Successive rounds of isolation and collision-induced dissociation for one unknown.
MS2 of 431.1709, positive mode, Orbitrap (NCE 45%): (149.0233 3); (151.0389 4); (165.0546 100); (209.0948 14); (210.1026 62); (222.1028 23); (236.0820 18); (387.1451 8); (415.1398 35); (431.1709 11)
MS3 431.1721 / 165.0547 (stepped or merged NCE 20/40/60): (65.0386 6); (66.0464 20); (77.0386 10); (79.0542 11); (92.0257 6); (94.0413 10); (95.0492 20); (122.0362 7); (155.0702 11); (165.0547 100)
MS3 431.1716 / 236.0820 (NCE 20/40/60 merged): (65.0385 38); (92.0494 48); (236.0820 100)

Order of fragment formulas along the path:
C24H23N4O4+, minus C15H14N4O gives C9H9O3+
C24H23N4O4+, minus C10H13NO3 gives C14H10N3O+
{"adduct": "[M+H]+", "formula": "C24H22N4O4", "smiles": "COc1ccc(C(=O)NCC(=O)Nc2ccc(-n3cnc4ccccc43)cc2)cc1OC"}
